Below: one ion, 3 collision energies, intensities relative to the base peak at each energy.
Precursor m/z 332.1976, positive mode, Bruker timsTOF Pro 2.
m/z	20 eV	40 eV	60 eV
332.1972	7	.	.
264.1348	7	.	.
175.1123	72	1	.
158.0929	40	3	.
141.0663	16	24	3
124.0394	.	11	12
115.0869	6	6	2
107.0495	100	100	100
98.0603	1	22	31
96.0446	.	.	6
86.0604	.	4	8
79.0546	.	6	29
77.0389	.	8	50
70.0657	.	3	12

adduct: [M+H]+
fragments: 175.1123 C12H15O+; 158.0929 C6H12N3O2+; 141.0663 C6H9N2O2+; 124.0394 C6H6NO2+; 107.0495 C7H7O+; 98.0603 C5H8NO+; 79.0546 C6H7+; 77.0389 C6H5+
formula: C18H25N3O3
smiles: NC(=O)C1CCN(C(=O)NCc2ccccc2OC2CCCC2)C1
name: N1-{[2-(cyclopentyloxy)phenyl]methyl}pyrrolidine-1,3-dicarboxamide
